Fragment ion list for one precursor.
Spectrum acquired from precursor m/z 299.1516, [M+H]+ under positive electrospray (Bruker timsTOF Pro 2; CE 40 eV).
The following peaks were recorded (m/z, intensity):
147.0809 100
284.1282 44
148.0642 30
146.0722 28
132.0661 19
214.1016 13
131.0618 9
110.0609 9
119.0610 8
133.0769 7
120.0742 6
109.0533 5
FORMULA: C16H18N4O2
SMILES: Cc1noc(C)c1Cc1nc(-c2ccc(N(C)C)cc2)no1
